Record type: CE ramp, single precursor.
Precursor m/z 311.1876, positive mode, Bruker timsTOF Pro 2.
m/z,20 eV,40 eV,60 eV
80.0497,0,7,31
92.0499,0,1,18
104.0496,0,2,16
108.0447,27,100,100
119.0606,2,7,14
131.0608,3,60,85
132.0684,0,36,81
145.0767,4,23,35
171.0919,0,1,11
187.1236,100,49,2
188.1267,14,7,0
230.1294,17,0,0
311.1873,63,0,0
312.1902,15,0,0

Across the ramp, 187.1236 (C12H15N2+) is the base peak at the low end and 108.0447 (C6H6NO+) at the high end.
PRECURSOR_TYPE:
[M+H]+
Which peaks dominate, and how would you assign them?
230.1294 C13H16N3O+; 187.1236 C12H15N2+; 171.0919 C11H11N2+; 145.0767 C9H9N2+; 132.0684 C8H8N2+; 131.0608 C8H7N2+; 119.0606 C7H7N2+; 108.0447 C6H6NO+
Deduce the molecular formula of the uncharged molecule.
C18H22N4O
Connectivity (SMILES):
CC(C)CC(NC(=O)c1cccn1C)c1nc2ccccc2[nH]1
